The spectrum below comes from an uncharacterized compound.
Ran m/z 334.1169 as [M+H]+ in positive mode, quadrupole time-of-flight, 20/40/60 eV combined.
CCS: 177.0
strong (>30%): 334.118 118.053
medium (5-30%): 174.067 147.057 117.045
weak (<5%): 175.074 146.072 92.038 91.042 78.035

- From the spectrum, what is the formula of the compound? C17H14F3N3O
- Structure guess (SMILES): c1c(C(=O)N(C)C(c2ccccc2)C(F)(F)F)ccc2nccn12
- Name: N-methyl-N-(2,2,2-trifluoro-1-phenylethyl)imidazo[1,2-a]pyridine-6-carboxamide
